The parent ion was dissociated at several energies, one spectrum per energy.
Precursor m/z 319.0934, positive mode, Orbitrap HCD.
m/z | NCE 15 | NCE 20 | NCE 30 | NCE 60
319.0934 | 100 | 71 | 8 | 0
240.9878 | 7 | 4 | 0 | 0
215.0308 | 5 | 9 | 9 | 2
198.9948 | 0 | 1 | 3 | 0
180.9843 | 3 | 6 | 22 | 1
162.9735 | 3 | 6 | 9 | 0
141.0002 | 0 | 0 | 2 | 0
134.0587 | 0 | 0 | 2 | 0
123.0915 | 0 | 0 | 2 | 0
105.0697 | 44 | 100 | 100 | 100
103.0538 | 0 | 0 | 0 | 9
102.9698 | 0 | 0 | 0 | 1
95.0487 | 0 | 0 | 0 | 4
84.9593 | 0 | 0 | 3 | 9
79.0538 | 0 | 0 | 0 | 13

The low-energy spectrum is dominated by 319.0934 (C16H19N2OS2+), the high-energy spectrum by 105.0697 (C8H9+).
Selected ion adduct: [M+H]+. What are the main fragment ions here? 105.0697 C8H9+, 79.0538 C6H7+. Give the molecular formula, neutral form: C16H18N2OS2. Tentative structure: CSc1nc2c(c(=O)n1CCc1ccccc1)SC(C)C2.
